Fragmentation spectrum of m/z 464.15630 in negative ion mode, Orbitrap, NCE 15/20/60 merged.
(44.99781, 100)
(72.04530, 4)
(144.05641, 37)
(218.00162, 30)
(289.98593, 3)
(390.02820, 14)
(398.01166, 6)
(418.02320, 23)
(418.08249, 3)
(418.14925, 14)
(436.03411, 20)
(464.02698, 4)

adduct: [M+HCOO]-
formula: C20H20F3N5O2
groups: amide; secondary amine; benzene ring; pyridine; imidazole; aryl fluoride
smiles: CC(NCc1nc2ccc(Oc3cc(F)c(F)c(F)c3)nc2n1C1CCC1)C(N)=O
